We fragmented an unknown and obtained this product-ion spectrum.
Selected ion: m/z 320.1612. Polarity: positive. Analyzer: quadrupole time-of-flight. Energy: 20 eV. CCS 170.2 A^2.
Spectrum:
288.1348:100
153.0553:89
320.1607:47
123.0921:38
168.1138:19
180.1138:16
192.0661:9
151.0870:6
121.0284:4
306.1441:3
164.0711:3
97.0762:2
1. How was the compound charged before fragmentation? [M+H]+
2. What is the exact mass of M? 319.1532
3. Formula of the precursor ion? C16H22N3O4+
4. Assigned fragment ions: 288.1348 C15H18N3O3+, 180.1138 C9H14N3O+, 168.1138 C8H14N3O+, 153.0553 C8H9O3+, 123.0921 C7H11N2+
5. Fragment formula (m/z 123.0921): C7H11N2+
6. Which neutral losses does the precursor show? CH4O (methanol) to 288.1348
7. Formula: C16H21N3O4
8. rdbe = 8
9. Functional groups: ester, amide, methoxy, furan, pyrazole
10. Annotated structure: COC(=O)c1cc(CNC(=O)C(C)c2c(C)n[nH]c2C)oc1C
11. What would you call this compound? methyl 5-{[2-(3,5-dimethyl-1H-pyrazol-4-yl)propanamido]methyl}-2-methylfuran-3-carboxylate
